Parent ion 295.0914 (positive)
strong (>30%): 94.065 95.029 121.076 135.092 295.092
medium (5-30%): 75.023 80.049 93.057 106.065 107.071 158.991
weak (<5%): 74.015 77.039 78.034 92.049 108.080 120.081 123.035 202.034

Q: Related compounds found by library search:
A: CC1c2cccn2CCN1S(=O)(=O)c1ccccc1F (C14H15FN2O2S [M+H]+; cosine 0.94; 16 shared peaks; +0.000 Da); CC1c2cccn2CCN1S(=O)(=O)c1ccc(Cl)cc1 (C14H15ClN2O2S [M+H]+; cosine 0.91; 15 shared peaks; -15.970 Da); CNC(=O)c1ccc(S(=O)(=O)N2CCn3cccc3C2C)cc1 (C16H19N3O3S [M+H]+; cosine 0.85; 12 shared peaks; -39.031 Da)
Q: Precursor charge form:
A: [M+H]+
Q: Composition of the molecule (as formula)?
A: C14H15FN2O2S
Q: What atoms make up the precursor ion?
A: C14H16FN2O2S+
Q: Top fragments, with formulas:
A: 158.991 C6H4FO2S+; 135.092 C8H11N2+; 121.076 C7H9N2+; 107.071 C7H9N+; 106.065 C7H8N+; 95.029 C6H4F+; 94.065 C6H8N+; 80.049 C5H6N+
Q: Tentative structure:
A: CC1c2cccn2CCN1S(=O)(=O)c1ccc(F)cc1
Q: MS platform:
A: Bruker timsTOF Pro 2
Q: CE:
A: 20/40/60 eV combined
Q: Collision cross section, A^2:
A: 161.4
